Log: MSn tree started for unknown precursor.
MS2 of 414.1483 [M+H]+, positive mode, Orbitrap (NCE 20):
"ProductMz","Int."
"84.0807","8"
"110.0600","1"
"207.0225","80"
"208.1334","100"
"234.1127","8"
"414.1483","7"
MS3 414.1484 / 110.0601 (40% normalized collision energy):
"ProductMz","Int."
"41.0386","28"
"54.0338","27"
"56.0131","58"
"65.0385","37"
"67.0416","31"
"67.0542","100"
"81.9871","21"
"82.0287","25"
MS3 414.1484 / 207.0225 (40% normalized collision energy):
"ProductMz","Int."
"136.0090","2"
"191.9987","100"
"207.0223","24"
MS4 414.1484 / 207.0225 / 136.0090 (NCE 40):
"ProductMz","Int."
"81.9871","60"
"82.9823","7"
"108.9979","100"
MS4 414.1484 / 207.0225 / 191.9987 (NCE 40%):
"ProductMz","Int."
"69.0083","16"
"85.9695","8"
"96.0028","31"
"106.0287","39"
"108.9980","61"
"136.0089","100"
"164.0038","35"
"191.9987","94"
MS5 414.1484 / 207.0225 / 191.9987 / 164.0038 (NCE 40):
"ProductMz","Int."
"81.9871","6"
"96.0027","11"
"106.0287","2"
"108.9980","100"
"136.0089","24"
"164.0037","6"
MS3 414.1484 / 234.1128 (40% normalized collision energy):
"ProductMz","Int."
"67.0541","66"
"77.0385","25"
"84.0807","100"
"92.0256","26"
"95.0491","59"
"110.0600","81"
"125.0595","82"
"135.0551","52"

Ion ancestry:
C21H24N3O4S+, minus C15H16N2O3S gives C6H8NO+
C21H24N3O4S+, minus C12H17NO2 gives C9H7N2O2S+, minus C3H3O2 gives C6H4N2S+
C21H24N3O4S+, minus C12H17NO2 gives C9H7N2O2S+, minus CH3 gives C8H4N2O2S+, minus CO gives C7H4N2OS+
C21H24N3O4S+, minus C8H8N2OS gives C13H16NO3+
Predicted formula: C21H23N3O4S
Q: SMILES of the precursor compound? COc1ccc(OC2CCN(C(=O)Nc3nc4c(OC)cccc4s3)CC2)cc1
